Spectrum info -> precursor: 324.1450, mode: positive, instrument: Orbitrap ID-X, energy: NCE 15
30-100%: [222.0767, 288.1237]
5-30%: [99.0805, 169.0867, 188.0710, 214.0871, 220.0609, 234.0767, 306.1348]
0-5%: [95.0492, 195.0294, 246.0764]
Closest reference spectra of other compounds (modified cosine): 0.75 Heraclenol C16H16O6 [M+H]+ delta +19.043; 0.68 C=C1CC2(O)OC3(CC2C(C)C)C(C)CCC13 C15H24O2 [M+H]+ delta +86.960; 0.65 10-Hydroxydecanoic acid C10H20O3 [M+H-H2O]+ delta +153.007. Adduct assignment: [M+NH4]+. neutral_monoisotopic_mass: 306.1103. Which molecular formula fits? C16H18O6. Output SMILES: CC1CCCC2OC2C(=O)c2c(O)cc(O)cc2CC(=O)O1. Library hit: 10,11-Epoxycurvularin. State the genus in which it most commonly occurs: Penicillium.
